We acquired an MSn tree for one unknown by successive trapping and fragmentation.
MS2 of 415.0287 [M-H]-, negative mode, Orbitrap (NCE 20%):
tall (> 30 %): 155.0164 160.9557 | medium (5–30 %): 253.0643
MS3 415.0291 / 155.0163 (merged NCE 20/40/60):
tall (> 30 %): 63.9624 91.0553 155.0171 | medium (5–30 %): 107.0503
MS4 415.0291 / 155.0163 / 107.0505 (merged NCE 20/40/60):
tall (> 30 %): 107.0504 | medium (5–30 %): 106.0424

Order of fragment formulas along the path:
C17H17Cl2N2O4S-, minus C10H10Cl2N2O2 gives C7H7O2S-, minus OS gives C7H7O-
Question: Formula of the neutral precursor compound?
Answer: C17H18Cl2N2O4S
Question: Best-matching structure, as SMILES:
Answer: Cc1ccc(S(=O)(=O)NNC(=O)CCCOc2ccc(Cl)cc2Cl)cc1
